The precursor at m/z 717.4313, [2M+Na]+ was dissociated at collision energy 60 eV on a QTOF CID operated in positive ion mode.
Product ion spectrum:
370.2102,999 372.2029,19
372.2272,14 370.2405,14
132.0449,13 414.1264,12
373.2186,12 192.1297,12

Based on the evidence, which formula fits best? C19H29N3O3
Annotate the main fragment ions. 370.2102 C19H29N3NaO3+
Putative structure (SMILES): CCN1CC(CN(C)C(=O)NC2CCC(O)CC2)Oc2ccccc21
